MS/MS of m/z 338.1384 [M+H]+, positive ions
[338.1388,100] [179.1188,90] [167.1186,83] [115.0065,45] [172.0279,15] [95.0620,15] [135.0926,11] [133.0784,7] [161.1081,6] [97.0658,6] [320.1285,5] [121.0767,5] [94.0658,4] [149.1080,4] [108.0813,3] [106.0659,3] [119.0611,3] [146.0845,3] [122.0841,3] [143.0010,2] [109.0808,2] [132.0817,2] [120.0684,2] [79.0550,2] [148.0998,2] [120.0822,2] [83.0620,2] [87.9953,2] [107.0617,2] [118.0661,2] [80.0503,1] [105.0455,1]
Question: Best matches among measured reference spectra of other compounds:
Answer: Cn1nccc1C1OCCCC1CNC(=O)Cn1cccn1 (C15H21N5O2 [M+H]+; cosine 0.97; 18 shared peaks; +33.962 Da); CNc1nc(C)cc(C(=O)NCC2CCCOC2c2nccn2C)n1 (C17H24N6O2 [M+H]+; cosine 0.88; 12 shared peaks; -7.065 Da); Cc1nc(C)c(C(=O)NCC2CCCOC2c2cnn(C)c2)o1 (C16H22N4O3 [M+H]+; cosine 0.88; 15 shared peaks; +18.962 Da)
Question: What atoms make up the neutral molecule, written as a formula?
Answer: C15H20ClN5O2
Question: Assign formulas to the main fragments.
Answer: 179.1188 C10H15N2O+, 172.0279 C6H7ClN3O+, 167.1186 C9H15N2O+, 161.1081 C10H13N2+, 135.0926 C8H11N2+, 115.0065 C4H4ClN2+, 97.0658 C6H9O+, 95.0620 C5H7N2+
Question: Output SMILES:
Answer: Cn1nccc1C1OCCCC1CNC(=O)Cn1cc(Cl)cn1
Question: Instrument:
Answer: Bruker timsTOF Pro 2
Question: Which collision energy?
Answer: stepped 20/40/60 eV
Question: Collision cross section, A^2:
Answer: 172.8
